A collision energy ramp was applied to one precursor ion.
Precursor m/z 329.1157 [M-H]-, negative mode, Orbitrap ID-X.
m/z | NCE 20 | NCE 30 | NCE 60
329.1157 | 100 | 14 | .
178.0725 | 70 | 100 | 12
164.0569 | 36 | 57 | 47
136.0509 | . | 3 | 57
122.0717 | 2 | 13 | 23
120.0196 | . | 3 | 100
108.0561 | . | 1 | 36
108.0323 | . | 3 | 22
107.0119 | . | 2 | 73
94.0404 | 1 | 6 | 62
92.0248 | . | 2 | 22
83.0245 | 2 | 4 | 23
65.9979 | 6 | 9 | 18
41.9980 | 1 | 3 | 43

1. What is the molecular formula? C15H15FN6O2
2. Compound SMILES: CCn1nnc2c(=O)n(CC(=O)NCc3ccc(F)cc3)cnc21
